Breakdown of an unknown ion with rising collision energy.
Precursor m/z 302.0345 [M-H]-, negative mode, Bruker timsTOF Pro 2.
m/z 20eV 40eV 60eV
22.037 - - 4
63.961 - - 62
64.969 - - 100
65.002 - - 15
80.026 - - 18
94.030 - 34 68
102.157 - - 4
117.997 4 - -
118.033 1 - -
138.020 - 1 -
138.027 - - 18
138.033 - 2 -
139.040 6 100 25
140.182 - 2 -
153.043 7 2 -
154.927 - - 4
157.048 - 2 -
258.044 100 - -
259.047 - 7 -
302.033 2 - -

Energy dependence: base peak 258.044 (C10H12NO5S-) at low CE -> 64.969 (HO2S-) at high CE.
1. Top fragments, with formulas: 258.044 C10H12NO5S-; 139.040 C7H7O3-; 80.026 C5H4O-; 65.002 C4HO-; 64.969 HO2S-; 63.961 O2S-
2. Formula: C11H13NO7S
3. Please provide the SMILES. COC(=O)c1cc(S(=O)(=O)N2CC(C(=O)O)C2)oc1C
4. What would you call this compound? 1-{[4-(methoxycarbonyl)-5-methylfuran-2-yl]sulfonyl}azetidine-3-carboxylic acid
